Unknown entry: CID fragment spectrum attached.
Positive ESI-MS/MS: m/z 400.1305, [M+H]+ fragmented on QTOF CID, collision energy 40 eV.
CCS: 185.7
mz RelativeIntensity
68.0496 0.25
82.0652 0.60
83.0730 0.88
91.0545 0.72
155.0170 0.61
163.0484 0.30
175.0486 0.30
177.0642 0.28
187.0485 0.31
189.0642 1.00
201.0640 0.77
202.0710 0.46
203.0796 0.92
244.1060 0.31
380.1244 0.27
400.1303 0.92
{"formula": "C18H20F3N3O2S", "groups": "aniline nitrogen, sulfonamide, benzene ring, pyridine, trifluoromethyl", "smiles": "Cc1ccc(S(=O)(=O)N2CCCN(c3ccc(C(F)(F)F)cn3)CC2)cc1"}
